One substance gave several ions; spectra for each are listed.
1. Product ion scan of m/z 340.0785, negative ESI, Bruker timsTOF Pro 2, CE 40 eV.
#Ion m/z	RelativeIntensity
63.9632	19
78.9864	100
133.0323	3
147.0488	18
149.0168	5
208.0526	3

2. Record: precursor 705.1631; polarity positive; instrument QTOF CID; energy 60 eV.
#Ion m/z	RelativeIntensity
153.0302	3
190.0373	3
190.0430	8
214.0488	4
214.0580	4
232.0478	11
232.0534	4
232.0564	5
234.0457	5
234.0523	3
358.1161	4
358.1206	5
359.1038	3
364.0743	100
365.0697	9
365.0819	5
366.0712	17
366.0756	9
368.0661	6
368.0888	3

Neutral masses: 341.0858 from 340.0785 as [M-H]-, 341.0869 from 705.1631 as [2M+Na]+.
- Candidate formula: C16H20ClNO3S
- Which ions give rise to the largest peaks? from the [2M+Na]+ precursor, 364.0743 C16H20ClNNaO3S+
- Give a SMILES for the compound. c1cc2c(cc1Cl)CCC2NC(=O)CS(=O)(=O)C1CCCC1
- Structure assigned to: N-(5-chloro-2,3-dihydro-1H-inden-1-yl)-2-(cyclopentanesulfonyl)acetamide
